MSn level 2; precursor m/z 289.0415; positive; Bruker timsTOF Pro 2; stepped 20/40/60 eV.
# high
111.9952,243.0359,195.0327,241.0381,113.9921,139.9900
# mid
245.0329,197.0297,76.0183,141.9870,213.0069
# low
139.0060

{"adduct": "[M+H]+", "formula": "C11H13ClN2O3S", "smiles": "CSCCC(NC(=O)c1cc(Cl)ccn1)C(=O)O", "name": "2-[(4-chloropyridin-2-yl)formamido]-4-(methylsulfanyl)butanoic acid"}
